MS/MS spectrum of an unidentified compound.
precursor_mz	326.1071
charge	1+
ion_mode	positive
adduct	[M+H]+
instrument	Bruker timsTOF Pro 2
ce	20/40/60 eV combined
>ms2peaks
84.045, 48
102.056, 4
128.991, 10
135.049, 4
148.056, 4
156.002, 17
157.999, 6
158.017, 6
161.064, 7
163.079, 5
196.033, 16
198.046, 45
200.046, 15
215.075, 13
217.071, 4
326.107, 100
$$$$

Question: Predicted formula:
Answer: C15H17ClFN3O2
Question: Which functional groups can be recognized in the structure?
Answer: amide; lactam; aniline nitrogen; benzene ring; pyrrolidine; aryl fluoride; aryl chloride
Question: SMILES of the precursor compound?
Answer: O=C1CCC(C(=O)NC2CCN(c3ccc(Cl)c(F)c3)C2)N1
